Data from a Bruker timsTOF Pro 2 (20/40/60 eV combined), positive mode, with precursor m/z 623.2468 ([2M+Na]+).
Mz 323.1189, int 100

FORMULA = C14H18F2N2O3
